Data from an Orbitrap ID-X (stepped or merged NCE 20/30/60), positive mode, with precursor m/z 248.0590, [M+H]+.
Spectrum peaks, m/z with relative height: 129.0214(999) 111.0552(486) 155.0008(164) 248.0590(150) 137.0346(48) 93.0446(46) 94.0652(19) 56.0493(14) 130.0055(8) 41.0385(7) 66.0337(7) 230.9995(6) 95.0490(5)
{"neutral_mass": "247.0512", "precursor_ion": "C12H11ClN3O+", "formula": "C12H10ClN3O", "groups": "urea, benzene ring, pyridine, aryl chloride", "name": "Forchlorfenuron", "smiles": "O=C(Nc1ccccc1)Nc1ccnc(Cl)c1"}
